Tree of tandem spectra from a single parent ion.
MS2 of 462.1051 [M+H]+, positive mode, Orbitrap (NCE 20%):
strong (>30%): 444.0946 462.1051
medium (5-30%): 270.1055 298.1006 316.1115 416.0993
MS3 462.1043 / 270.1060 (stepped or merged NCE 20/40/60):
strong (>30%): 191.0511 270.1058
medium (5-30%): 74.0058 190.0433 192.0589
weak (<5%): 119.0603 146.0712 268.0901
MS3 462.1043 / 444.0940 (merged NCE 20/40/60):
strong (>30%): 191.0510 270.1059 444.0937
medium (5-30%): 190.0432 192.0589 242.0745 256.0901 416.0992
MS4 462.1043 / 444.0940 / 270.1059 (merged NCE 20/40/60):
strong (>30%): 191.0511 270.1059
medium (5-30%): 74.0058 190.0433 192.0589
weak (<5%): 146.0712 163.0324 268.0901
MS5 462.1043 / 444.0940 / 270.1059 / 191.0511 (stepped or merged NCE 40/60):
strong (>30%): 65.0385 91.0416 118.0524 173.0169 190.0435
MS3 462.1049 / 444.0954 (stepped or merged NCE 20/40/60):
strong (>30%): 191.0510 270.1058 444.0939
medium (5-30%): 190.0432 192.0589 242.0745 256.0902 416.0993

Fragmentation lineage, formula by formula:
C22H22ClFN3O3S+, minus C7H6ClFO3 gives C15H16N3S+
C22H22ClFN3O3S+, minus H2O gives C22H20ClFN3O2S+, minus C7H4ClFO2 gives C15H16N3S+, minus C6H7 gives C9H9N3S+
{"formula": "C22H21ClFN3O3S", "class": "Benzenoids / Phenol ethers", "smiles": "O=C(O)C1(Cc2cccc(Nc3nccs3)n2)CCC(Oc2cccc(Cl)c2F)CC1"}
